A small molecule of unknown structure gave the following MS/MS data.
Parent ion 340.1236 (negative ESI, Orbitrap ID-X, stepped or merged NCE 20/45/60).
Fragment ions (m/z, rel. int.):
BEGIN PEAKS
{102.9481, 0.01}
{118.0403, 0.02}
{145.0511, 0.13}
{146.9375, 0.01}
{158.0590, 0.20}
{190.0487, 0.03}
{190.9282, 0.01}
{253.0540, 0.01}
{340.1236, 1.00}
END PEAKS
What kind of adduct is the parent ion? [M-H]-
Determine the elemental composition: C17H19N5OS
Propose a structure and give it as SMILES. c1cnc2ncnc(NCC(c3ccsc3)N3CCOCC3)c2c1
